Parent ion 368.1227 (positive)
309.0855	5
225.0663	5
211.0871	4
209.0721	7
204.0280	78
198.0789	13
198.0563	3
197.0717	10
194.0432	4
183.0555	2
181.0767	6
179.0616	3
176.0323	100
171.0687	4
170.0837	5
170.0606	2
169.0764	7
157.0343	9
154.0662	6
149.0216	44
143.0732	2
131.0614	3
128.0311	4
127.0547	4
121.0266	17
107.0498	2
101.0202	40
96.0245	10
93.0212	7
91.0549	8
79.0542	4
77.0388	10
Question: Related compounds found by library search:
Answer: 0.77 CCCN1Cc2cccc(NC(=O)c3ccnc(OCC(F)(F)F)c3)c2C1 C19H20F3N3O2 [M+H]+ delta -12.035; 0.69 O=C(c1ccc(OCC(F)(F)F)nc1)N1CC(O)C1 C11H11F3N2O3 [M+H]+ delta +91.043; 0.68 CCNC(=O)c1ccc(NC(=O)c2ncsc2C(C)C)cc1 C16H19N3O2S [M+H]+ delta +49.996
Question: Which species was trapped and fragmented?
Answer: [M+H]+
Question: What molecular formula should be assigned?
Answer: C17H16F3N3O3
Question: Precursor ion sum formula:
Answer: C17H17F3N3O3+
Question: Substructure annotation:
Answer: amide, benzene ring, pyridine, trifluoromethyl
Question: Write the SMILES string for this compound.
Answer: CNC(=O)c1ccc(C)c(NC(=O)c2ccnc(OCC(F)(F)F)c2)c1
Question: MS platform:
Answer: Bruker timsTOF Pro 2
Question: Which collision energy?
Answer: 60 eV
Question: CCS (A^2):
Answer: 190.7
